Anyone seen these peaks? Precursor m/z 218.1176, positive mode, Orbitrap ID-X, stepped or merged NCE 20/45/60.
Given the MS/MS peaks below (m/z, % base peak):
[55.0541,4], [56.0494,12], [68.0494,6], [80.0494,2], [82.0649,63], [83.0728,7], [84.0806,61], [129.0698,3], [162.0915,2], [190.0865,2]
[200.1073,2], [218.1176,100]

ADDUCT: [M+H]+
FORMULA: C13H15NO2
CLASS: Indolizidines
NP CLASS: Alkaloids / Lysine alkaloids / Quinolizidine alkaloids
SMILES: C12C=CC3=CC(=O)OC3(C1)C1CCCCN21
MAIN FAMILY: Phyllanthaceae
